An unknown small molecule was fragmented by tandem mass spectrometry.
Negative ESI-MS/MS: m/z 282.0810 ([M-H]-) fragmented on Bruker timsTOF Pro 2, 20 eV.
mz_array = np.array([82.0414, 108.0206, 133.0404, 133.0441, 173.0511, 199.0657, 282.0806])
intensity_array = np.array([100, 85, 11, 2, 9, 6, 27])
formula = C11H11F2N5O2
smiles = O=C(Nc1cn[nH]c1)Nc1cccc(OCC(F)F)n1
